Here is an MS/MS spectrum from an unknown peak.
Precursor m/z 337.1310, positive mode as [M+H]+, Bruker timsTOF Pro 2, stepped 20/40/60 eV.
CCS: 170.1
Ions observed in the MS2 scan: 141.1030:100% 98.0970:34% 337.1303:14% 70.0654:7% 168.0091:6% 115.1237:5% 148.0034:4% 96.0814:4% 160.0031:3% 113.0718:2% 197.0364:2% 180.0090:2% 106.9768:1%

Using [M+H]+, the arithmetic 337.1310 - 1.0073 gives 336.1237 Da for M.
Of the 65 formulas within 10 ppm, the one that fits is C13H19F3N4OS (+1.7 ppm, RDBE 5).
Fragment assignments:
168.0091 C5H5F3NS+, loss of C8H15N3O
141.1030 C7H13N2O+, loss of C6H7F3N2S
115.1237 C6H15N2+, loss of C7H5F3N2OS
98.0970 C6H12N+, loss of C7H8F3N3OS
96.0814 C6H10N+, loss of C7H10F3N3OS
70.0654 C4H8N+, loss of C9H12F3N3OS
Matched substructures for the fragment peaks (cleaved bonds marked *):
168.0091 *Cc1nc(C(F)(F)F)cs1
141.1030 *C(=O)NC1CCN(C)CC1
115.1237 *NC1CCN(C)CC1
98.0970 *C1CCN(C)CC1
Candidate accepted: CN1CCC(NC(=O)NCCc2nc(C(F)(F)F)cs2)CC1, C13H19F3N4OS.
